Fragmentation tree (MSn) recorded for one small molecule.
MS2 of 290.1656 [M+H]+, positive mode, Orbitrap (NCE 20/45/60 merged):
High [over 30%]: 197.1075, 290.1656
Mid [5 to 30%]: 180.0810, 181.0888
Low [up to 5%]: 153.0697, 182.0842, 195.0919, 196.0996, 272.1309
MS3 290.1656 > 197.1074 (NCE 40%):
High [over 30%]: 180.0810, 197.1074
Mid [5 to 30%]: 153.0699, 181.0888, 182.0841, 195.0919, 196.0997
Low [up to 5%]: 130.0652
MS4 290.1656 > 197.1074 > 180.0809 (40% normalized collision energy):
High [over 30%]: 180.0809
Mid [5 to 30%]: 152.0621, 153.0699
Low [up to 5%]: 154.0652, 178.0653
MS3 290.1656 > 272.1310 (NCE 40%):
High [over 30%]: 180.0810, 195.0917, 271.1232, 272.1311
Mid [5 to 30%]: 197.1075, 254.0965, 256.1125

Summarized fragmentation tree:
C19H20N3+ -(C6H7N)-> C13H13N2+ -(H3N)-> C13H10N+
C19H20N3+ -(H4N)-> C19H16N2+
Q: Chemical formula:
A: C19H19N3
Q: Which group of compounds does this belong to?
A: Benzenoids > Triphenyl compounds
Q: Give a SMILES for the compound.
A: Nc1ccc(C(c2ccc(N)cc2)c2ccc(N)cc2)cc1
